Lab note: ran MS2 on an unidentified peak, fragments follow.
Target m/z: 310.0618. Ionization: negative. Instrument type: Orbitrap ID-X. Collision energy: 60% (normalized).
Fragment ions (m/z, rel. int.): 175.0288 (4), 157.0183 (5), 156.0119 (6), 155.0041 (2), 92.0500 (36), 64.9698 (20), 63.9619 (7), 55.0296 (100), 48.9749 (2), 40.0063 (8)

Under [M-H]-, neutral M equals 310.0618 + 1.0073 = 311.0691 Da.
Within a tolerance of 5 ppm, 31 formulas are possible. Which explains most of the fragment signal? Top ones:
C11H13N5O4S +0.8 ppm, 100%
C9H15F2N5OS2 +1.5 ppm, 83%
C8H14FN5O5S -2.9 ppm, 100%
C8H11F2N5O6 +4.3 ppm, 85%
C9H18N3O5PS -4.5 ppm, 98%
Result: C11H13N5O4S (+0.8 ppm, RDBE 8). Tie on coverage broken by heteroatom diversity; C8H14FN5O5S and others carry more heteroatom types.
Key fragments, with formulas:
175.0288 C4H7N4O2S-, loss of C7H5NO2
157.0183 C4H5N4OS-, loss of C7H7NO3
156.0119 C6H6NO2S-, loss of C5H6N4O2
92.0500 C6H6N-, loss of C5H6N4O4S
64.9698 HO2S-, loss of C11H11N5O2
63.9619 O2S-, loss of C11H12N5O2
Fragment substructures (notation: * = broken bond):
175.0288 *S(=O)(=O)NCc1nncn1C
156.0119 *c1cc(S(*)(=O)=O)cnc1C
92.0500 *c1cnc(C)c(*)c1
The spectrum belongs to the C11H13N5O4S compound Cc1ncc(S(=O)(=O)NCc2nncn2C)cc1C(=O)O.
